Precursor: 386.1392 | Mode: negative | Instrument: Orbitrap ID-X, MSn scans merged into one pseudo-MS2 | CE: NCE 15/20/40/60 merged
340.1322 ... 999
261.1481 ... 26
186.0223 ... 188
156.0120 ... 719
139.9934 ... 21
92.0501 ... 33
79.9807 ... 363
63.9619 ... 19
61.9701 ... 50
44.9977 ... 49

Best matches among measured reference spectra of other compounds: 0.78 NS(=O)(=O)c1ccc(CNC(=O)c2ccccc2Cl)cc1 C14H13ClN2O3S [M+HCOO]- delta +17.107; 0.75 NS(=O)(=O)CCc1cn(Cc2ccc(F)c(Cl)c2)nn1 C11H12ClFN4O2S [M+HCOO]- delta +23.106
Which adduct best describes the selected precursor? [M+HCOO]-
Neutral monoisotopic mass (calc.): 341.1409
Molecular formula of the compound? C15H23N3O4S
Superclass/class: Benzene and substituted derivatives / Benzenesulfonamides
Functional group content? amide, methoxy, tertiary amine, sulfonamide, benzene ring, pyrrolidine
What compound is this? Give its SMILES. CCN1CCCC1CNC(=O)c1cc(S(N)(=O)=O)ccc1OC
Library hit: Levosulpiride
